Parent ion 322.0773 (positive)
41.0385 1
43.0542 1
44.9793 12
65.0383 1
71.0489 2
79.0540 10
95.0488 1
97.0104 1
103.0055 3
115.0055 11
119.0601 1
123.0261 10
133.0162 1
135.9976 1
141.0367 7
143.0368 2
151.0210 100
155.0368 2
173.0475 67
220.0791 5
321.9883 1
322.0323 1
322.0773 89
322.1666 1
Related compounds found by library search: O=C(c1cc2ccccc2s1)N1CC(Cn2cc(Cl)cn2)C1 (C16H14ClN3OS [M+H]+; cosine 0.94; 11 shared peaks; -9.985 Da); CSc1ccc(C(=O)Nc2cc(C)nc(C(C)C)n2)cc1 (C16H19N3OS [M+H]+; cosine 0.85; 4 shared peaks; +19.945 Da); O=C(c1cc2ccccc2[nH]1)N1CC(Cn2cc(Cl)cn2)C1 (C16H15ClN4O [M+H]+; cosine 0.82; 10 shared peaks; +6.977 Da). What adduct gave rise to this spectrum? [M+H]+. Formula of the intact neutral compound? C15H16ClN3OS. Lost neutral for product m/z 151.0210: C7H10ClN3. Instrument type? Orbitrap ID-X. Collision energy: stepped or merged NCE 20/30/60.
